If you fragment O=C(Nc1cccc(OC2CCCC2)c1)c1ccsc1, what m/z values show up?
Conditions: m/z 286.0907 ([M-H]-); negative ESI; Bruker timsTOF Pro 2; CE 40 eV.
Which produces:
MZ	Int.	label
134.0248	100	C7H4NO2-
82.9968	99	C4H3S-
216.0130	91	C11H6NO2S-
189.0255	48	C10H7NOS-
184.0402	36
188.0158	7
286.0939	3
186.0538	3
156.0459	3	C10H6NO-
174.0130	2
